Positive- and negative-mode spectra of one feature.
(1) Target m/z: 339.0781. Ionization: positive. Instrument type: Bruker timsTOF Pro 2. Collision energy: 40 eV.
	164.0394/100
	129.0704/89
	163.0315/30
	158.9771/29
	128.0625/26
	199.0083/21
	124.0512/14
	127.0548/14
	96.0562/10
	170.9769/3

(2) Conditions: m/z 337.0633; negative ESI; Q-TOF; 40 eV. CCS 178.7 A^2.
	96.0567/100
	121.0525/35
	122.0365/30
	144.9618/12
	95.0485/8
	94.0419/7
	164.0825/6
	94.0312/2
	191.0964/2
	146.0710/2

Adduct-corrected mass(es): 338.0708 from 339.0781 as [M+H]+, 338.0706 from 337.0633 as [M-H]-.
Q: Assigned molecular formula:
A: C15H16Cl2N4O
Q: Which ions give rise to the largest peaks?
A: from the [M-H]- precursor, 144.9618 C6H3Cl2-; 122.0365 C5H4N3O-; 121.0525 C5H5N4-; 96.0567 C4H6N3-; 95.0485 C6H7O-
Q: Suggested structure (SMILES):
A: Cc1n[nH]c(CC(=O)NC(c2c(Cl)cccc2Cl)C2CC2)n1
Q: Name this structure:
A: N-[cyclopropyl(2,6-dichlorophenyl)methyl]-2-(3-methyl-1H-1,2,4-triazol-5-yl)acetamide
